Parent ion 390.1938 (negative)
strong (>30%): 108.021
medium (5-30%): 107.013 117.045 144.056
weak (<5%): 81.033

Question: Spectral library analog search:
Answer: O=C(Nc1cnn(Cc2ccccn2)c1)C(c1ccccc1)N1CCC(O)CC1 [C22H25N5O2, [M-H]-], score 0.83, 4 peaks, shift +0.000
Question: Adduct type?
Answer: [M-H]-
Question: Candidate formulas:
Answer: C22H25N5O2 (+0.6 ppm), C14H29N7O4S (+2.3 ppm), C12H31F2N7OS2 (+2.9 ppm), C13H32Cl2FN7O (-4.8 ppm); 64 CHNOPSFCl formulas within 10 ppm
Question: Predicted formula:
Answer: C22H25N5O2
Question: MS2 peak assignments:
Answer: 117.045 C7H5N2-; 108.021 C4H2N3O-; 81.033 C5H5O-
Question: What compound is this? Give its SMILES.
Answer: C1CN(C(C(=O)Nc2cnn(Cc3ccncc3)c2)c2ccccc2)CCC1O
Question: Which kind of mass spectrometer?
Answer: Bruker timsTOF Pro 2
Question: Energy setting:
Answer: 60 eV
Question: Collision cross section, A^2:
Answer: 206.4
